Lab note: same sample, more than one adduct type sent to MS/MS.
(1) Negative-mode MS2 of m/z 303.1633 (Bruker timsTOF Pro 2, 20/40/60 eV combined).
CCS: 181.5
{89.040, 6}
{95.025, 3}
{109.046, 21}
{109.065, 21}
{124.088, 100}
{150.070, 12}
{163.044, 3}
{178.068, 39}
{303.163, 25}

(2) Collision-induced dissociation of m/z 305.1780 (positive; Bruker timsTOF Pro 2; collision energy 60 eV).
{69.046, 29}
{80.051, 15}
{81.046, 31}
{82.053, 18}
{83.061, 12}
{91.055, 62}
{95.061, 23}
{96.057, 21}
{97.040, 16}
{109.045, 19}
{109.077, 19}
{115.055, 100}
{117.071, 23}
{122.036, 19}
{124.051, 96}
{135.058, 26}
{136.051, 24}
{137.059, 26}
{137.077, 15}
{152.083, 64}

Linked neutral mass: 304.1706 from 303.1633 as [M-H]-, 304.1707 from 305.1780 as [M+H]+
formula	C16H21FN4O
fragments	from the [M-H]- precursor, 178.068 C10H9FNO-, 124.088 C6H10N3-, 109.046 C7H6F-, 89.040 C7H5-
smiles	CCc1nn(C)cc1NC(=O)NC(C)c1ccc(C)c(F)c1
